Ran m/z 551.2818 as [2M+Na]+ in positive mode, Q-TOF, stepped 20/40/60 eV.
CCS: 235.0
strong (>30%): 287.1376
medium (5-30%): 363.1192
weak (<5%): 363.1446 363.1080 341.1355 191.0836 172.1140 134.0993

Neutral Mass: 264.1474
Formula: C14H20N2O3
Fragments: 287.1376 C14H20N2NaO3+
Smiles: CN(C(=O)CNC(=O)c1ccoc1)C1CCCCC1
Name: N-cyclohexyl-2-[(furan-3-yl)formamido]-N-methylacetamide
